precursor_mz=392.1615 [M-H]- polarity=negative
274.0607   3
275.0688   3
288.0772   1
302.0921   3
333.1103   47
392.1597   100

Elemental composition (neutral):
C22H23N3O4
Ion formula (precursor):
C22H22N3O4-
How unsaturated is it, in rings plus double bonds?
13
Class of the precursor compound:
Benzodiazines
Molecular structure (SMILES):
C#Cc1cccc(Nc2ncnc3cc(OCCOC)c(OCCOC)cc23)c1
Any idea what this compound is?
Erlotinib
Which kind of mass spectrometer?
Orbitrap ID-X
CE:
NCE 20%
